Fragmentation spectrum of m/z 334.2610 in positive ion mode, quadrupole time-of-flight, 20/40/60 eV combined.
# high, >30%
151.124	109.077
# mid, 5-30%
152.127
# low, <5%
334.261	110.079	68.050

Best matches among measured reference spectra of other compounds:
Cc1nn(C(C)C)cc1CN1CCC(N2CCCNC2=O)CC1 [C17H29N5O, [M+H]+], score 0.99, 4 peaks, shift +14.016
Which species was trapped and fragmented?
[M+H]+
What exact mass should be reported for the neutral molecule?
333.2529
Molecular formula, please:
C18H31N5O
Going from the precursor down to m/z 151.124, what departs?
C9H17N3O
Structure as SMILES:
Cc1nn(C(C)C)c(C)c1CN1CCC(N2CCCNC2=O)CC1
